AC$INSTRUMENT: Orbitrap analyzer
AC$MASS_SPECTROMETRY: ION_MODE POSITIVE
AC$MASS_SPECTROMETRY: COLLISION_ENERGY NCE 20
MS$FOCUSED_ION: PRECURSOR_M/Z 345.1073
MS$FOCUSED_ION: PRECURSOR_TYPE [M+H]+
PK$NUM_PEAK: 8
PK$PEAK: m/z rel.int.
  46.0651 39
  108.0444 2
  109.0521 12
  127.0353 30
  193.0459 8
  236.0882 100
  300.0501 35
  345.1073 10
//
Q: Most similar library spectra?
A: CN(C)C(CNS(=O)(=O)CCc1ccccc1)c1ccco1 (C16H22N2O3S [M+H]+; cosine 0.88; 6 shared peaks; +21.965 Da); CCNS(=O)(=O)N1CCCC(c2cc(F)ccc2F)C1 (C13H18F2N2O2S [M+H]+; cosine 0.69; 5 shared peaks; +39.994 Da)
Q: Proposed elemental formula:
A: C15H18F2N2O3S
Q: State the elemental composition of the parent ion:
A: C15H19F2N2O3S+
Q: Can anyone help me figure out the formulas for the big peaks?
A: 300.0501 C13H12F2NO3S+; 127.0353 C7H5F2+; 46.0651 C2H8N+
Q: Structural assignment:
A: CN(C)C(CNS(=O)(=O)Cc1cc(F)ccc1F)c1ccco1
